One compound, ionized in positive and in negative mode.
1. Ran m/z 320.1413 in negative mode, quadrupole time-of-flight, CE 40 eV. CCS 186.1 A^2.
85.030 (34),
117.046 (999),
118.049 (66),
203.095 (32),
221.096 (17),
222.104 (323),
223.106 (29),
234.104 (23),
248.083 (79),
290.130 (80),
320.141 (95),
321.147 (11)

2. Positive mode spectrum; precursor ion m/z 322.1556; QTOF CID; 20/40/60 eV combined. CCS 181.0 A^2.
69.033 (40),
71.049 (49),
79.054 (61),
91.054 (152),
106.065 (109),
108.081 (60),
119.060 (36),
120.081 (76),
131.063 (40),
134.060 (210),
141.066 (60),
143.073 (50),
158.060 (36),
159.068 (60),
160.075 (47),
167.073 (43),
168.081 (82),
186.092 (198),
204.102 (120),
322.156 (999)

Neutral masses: 321.1486 from 320.1413 as [M-H]-, 321.1483 from 322.1556 as [M+H]+.
What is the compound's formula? C19H19N3O2. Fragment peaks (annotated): from the [M+H]+ precursor, 204.102 C12H14NO2+, 186.092 C12H12NO+, 134.060 C8H8NO+, 106.065 C7H8N+, 91.054 C7H7+. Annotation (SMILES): O=C(Nc1cccc(Cn2cnc3ccccc32)c1)C1CCOC1.
